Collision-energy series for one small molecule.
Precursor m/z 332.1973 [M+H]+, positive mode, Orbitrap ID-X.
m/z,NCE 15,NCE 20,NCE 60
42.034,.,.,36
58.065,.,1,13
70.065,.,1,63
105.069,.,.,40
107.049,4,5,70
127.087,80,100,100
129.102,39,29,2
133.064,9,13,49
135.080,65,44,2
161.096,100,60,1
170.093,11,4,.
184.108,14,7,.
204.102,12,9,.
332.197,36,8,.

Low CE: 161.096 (C11H13O+) most intense. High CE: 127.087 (C6H11N2O+) most intense.
Which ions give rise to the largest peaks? 204.102 C12H14NO2+, 184.108 C8H14N3O2+, 170.093 C7H12N3O2+, 161.096 C11H13O+, 135.080 C9H11O+, 133.064 C9H9O+, 129.102 C6H13N2O+, 127.087 C6H11N2O+. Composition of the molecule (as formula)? C18H25N3O3. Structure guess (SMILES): CCOc1ccc(C2CC2NC(=O)N2CC(=O)N(C)C(C)C2)cc1.
